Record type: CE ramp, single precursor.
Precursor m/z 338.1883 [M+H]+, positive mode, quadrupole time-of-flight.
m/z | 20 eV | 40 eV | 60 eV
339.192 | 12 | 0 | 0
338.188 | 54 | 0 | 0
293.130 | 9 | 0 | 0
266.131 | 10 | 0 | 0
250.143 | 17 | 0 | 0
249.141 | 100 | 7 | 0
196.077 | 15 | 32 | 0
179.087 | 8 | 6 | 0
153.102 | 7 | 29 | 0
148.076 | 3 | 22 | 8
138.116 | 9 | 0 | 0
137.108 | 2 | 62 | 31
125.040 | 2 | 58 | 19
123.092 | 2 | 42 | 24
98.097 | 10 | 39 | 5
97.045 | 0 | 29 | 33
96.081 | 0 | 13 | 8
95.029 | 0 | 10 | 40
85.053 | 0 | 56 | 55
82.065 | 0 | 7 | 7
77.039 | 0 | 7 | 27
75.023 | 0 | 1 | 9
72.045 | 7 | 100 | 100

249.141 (C14H18FN2O+) is most intense at low collision energy but is overtaken by 72.045 (C3H6NO+) at high collision energy.
- Assigned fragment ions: 249.141 C14H18FN2O+; 196.077 C10H11FNO2+; 153.102 C8H13N2O+; 137.108 C8H13N2+; 125.040 C7H6FO+; 123.092 C7H11N2+; 98.097 C6H12N+; 97.045 C6H6F+
- From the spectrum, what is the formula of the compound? C17H24FN3O3
- Give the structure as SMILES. CN(C)C(=O)N1CCN(C(=O)COc2ccccc2F)C(C)(C)C1
